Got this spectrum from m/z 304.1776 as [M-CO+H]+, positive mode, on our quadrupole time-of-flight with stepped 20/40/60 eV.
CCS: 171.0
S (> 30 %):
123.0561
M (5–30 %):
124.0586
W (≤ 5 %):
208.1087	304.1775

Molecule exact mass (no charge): 331.1644
Formula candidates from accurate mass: C9H27ClN7O2P (0.0 ppm), C13H22FN5O4 (-1.0 ppm), C16H21N5O3 (+2.4 ppm), C13H28ClF2N3S (-2.5 ppm), C9H26FN7OS2 (+8.5 ppm); 36 CHNOPSFCl formulas within 10 ppm
Formula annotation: C16H21N5O3
Write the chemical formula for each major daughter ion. 123.0561 C6H7N2O+
Detected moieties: amide, lactam, secondary amine, furan, pyrazole
What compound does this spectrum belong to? N-[(furan-2-yl)methyl]-2-{[(2R,3R)-1-methyl-2-(1-methyl-1H-pyrazol-5-yl)-5-oxopyrrolidin-3-yl]amino}acetamide
Translate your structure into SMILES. CN1C(=O)CC(NCC(=O)NCc2ccco2)C1c1ccnn1C
